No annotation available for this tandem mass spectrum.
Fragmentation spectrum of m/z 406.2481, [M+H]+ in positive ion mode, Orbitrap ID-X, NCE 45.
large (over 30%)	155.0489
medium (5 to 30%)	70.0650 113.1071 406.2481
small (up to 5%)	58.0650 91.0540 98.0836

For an [M+H]+ ion, the uncharged species has mass 406.2481 - 1.0073 = 405.2408 Da.
formula_candidates=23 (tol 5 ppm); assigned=C25H31N3O2; error=-2.0 ppm; rdbe=12
Fragments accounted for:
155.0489 C11H7O+, loss of C14H25N3O
113.1071 C6H13N2+, loss of C19H19NO2
91.0540 C7H7+, loss of C18H25N3O2
70.0650 C4H8N+, loss of C21H24N2O2
Output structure CN1CCN(CC#CCOC2CCN(C(=O)c3cccc4ccccc34)CC2)CC1, formula C25H31N3O2.
